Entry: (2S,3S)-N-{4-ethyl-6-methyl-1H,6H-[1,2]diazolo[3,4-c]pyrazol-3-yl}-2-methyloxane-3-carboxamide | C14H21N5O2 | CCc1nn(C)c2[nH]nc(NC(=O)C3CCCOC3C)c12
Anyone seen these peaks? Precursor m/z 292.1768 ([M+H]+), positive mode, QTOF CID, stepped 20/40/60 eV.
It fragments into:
81.045 / 61, 122.072 / 47, 134.060 / 86, 136.086 / 40, 149.083 / 548, 151.097 / 62, 166.110 / 242, 176.095 / 89, 192.089 / 179, 230.140 / 49, 274.167 / 294, 292.178 / 999
CCS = 172.3
